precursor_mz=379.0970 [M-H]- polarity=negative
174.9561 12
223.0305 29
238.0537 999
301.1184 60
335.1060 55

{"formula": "C17H20N2O6S", "fragments": "335.1060 C16H19N2O4S-; 301.1184 C16H17N2O4-; 238.0537 C11H12NO3S-", "neutral_losses": "CO2 (carbon dioxide) to 335.1060", "class": "Carboxylic acids and derivatives / Amino acids, peptides, and analogues", "np_class": "Amino acids and Peptides / β-lactams / Penicillins", "name": "methicillin", "smiles": "C12SC(C)(C)C(C(=O)O)N1C(=O)C2NC(=O)c1c(OC)cccc1OC", "reported_from": "Tanacetum argenteum", "instrument": "Orbitrap ID-X", "collision_energy": "NCE 15%"}
